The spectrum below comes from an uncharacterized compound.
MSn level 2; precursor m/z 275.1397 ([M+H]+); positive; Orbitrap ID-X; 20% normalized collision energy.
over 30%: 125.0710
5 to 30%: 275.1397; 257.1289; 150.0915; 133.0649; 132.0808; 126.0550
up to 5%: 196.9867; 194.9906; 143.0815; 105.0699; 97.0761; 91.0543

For [M+H]+ the neutral molecule weighs 275.1397 - 1.0073 = 274.1324.
Got 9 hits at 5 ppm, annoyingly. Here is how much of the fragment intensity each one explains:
C8H18N8OS 0.0 ppm, 60%
C12H19FN2O4 -1.7 ppm, 71%
C15H18N2O3 +2.5 ppm, 98%
Most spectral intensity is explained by C15H18N2O3; it sits at +2.5 ppm with RDBE 8.
Subformula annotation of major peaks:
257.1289 C15H17N2O2+, loss of water (H2O)
150.0915 C9H12NO+, loss of C6H7NO2
133.0649 C9H9O+, loss of C6H10N2O2
132.0808 C9H10N+, loss of C6H9NO3
126.0550 C6H8NO2+, loss of C9H11NO
125.0710 C6H9N2O+, loss of C9H10O2
Fragment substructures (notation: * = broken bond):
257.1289 *CC(C*)(NC(=O)CC1CCNC1=O)c1ccccc1
150.0915 *NC1(c2ccccc2)COC1
133.0649 *C1(c2ccccc2)COC1
126.0550 *C(=O)CC1CCNC1=O
Spectrum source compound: O=C(CC1CCNC1=O)NC1(c2ccccc2)COC1, C15H18N2O3.
